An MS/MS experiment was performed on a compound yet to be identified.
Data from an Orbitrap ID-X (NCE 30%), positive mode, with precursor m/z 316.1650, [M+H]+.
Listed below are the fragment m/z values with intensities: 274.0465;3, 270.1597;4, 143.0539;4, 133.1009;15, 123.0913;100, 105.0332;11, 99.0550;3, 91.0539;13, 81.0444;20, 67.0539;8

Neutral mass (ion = [M+H]+): 316.1650 - 1.0073 = 315.1577 Da.
Formula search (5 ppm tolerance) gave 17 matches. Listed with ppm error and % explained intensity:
C12H22ClN7O +0.9 ppm, 94%
C11H22N7O2P +1.5 ppm, 96%
C17H21N3O3 -1.8 ppm, 96%
C10H18FN9O2 +3.1 ppm, 94%
C10H21N9OS -4.0 ppm, 94%
Equal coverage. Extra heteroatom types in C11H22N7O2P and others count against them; C17H21N3O3 stands (-1.8 ppm, RDBE 9).
Working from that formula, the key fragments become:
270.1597 C16H20N3O+, loss of formic acid (or H2O + CO) (CH2O2)
123.0913 C7H11N2+, loss of C10H11NO3
105.0332 C7H5O+, loss of C10H17N3O2
91.0539 C7H7+, loss of C10H15N3O3; benzyl/tropylium
81.0444 C4H5N2+, loss of C13H17NO3
67.0539 C5H7+, loss of C12H15N3O3
Suggested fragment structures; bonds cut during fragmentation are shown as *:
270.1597 *C1c2ccccc2OCCN1Cc1ccn(C(C)C)n1
123.0913 *Cc1ccn(C(C)C)n1
105.0332 *COc1ccccc1*
81.0444 *Cc1ccn(*)n1
Output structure CC(C)n1ccc(CN2CCOc3ccccc3C2C(=O)O)n1, formula C17H21N3O3.
